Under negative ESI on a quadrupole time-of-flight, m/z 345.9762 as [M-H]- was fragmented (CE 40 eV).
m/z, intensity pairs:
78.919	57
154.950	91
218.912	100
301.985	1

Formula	C12H14BrNO4S
Fragments	218.912 C6H4BrO2S-, 154.950 C6H4Br-, 78.919 Br-
Groups	carboxylic acid, sulfonamide, benzene ring, piperidine, aryl bromide
Smiles	O=C(O)C1CCCCN1S(=O)(=O)c1ccc(Br)cc1
